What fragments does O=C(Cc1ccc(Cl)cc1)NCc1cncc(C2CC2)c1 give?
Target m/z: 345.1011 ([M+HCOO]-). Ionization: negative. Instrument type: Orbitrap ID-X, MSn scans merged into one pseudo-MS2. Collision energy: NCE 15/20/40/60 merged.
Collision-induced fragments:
44.9977,100
125.0164,83
299.0955,30
146.0610,5
